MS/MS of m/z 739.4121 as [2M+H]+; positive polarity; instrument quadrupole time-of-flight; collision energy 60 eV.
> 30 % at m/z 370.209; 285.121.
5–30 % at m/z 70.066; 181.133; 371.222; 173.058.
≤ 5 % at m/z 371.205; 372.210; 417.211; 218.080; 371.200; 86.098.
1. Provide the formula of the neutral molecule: C19H26F3N3O
2. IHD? 7
3. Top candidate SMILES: O=C(NCc1ccccc1CC(F)(F)F)NC1CC(N2CCCCC2)C1
